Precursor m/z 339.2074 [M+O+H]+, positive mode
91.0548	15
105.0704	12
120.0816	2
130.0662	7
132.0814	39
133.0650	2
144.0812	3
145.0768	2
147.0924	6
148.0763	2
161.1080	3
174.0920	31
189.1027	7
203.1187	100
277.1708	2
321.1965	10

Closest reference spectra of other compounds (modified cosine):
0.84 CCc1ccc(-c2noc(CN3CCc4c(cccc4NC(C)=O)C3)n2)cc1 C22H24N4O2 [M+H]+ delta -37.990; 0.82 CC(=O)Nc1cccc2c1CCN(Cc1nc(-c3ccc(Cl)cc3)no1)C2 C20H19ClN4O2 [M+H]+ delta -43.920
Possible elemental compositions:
C13H28ClFN6 (+1.3 ppm), C21H26N2O (+2.2 ppm), C19H31O2P (-3.0 ppm), C13H30N4O3S (+4.2 ppm), C18H30N2OS (-8.3 ppm); 17 CHNOPSFCl formulas within 10 ppm
From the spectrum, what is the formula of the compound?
C21H26N2O
Any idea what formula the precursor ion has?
C21H27N2O2+
Peak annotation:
321.1965 C21H25N2O+; 203.1187 C12H15N2O+; 189.1027 C11H13N2O+; 174.0920 C11H12NO+; 132.0814 C9H10N+; 130.0662 C9H8N+; 105.0704 C8H9+; 91.0548 C7H7+
Precursor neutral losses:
H2O (water) to 321.1965
Predicted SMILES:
CC(=O)Nc1cccc2c1CCN(CCC(C)c1ccccc1)C2
Which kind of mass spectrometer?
Bruker timsTOF Pro 2
Which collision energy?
40 eV
Collision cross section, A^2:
183.7
